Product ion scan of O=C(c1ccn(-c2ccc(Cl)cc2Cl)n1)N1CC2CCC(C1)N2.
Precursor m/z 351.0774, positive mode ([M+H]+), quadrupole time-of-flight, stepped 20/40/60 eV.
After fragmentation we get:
* 96.0816 -> 6 (C6H10N+)
* 144.9608 -> 3 (C6H3Cl2+)
* 149.0032 -> 3
* 175.0062 -> 3 (C9H4ClN2+)
* 176.0140 -> 45
* 183.9721 -> 3
* 204.0089 -> 2
* 238.9777 -> 100 (C10H5Cl2N2O+)
* 333.0671 -> 9 (C16H15Cl2N4+)
* 334.0510 -> 7 (C16H14Cl2N3O+)
* 351.0780 -> 95 (C16H17Cl2N4O+)
Ion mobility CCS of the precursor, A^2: 186.1
